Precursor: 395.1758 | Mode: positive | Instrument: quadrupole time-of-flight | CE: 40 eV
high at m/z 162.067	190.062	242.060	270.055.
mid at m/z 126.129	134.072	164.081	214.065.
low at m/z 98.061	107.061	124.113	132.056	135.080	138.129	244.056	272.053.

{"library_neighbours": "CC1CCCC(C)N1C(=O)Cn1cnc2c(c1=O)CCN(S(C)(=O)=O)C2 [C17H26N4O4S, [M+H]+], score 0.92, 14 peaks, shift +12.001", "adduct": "[M+H]+", "neutral_mass": "394.1675", "candidate_formulas": "C17H31ClN2O4S (-2.0 ppm), C18H26N4O4S (+2.7 ppm), C18H27ClN6S (-5.4 ppm), C13H30ClF2N4O3P (-6.8 ppm), C14H19F5N8 (+8.2 ppm); 111 CHNOPSFCl formulas within 10 ppm", "formula": "C18H26N4O4S", "fragments": "242.060 C9H12N3O3S+, 190.062 C9H8N3O2+, 164.081 C8H10N3O+, 162.067 C8H8N3O+, 126.129 C8H16N+", "groups": "amide, sulfonamide, pyrimidine", "smiles": "CS(=O)(=O)N1CCc2c(ncn(CC(=O)N(C3CCCC3)C3CC3)c2=O)C1"}
